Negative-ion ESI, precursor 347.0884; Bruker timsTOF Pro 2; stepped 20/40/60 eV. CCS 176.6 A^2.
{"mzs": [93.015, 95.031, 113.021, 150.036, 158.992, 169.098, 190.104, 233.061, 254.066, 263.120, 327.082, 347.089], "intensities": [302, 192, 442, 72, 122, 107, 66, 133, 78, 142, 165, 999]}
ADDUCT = [M-H]-
NEUTRAL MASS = 348.0955
CANDIDATE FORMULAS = C14H18F2N2O4S (+0.4 ppm), C8H19F2N6O3PS (+3.4 ppm), C19H18ClFO3 (+8.1 ppm); 107 CHNOPSFCl formulas within 10 ppm
FORMULA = C14H18F2N2O4S
PRECURSOR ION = C14H17F2N2O4S-
NEUTRAL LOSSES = FH (hydrogen fluoride) to 327.082
RDBE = 6
NAME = 2-(2,6-difluorobenzenesulfonamido)-N-[(1-hydroxycyclopentyl)methyl]acetamide
SMILES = O=C(CNS(=O)(=O)c1c(F)cccc1F)NCC1(O)CCCC1
